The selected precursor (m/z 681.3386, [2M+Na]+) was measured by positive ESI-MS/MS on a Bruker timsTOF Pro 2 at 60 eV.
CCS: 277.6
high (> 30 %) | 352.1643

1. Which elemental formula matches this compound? C18H23N3O3
2. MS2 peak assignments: 352.1643 C18H23N3NaO3+
